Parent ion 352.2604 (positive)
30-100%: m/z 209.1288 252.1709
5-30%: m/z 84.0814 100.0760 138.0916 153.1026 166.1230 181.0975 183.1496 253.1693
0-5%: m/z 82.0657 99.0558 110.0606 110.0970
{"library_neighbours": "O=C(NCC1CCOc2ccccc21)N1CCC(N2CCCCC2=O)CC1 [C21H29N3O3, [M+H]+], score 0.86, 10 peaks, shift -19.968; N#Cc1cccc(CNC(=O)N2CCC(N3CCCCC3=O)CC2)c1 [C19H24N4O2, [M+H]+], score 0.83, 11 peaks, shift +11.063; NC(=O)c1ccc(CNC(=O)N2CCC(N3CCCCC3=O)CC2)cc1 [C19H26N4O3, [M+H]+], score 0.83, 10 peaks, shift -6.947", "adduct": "[M+H]+", "formula": "C19H33N3O3", "diagnostic_ions": "84.0814 = tetrahydropyridinium (piperidine type)", "smiles": "O=C(NCCOC1CCCCC1)N1CCC(N2CCCCC2=O)CC1", "instrument": "Bruker timsTOF Pro 2", "collision_energy": "40 eV", "ccs": "189.2"}
